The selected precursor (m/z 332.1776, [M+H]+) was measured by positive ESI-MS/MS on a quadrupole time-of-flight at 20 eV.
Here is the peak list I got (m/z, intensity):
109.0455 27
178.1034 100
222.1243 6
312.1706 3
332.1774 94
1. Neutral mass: 331.1696
2. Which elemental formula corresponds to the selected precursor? C18H23FN3O2+
3. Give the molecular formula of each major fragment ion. 222.1243 C11H16N3O2+, 178.1034 C11H13FN+, 109.0455 C7H6F+
4. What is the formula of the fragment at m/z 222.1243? C11H16N3O2+
5. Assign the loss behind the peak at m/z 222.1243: C7H7F
6. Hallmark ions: 109.0455 = fluorobenzyl
7. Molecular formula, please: C18H22FN3O2
8. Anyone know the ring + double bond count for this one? 9
9. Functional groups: amide, tertiary amine, benzene ring, pyrrolidine, aryl fluoride
10. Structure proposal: C(C)c1cc(CNC(=O)C2CCCN2Cc2ccc(F)cc2)on1
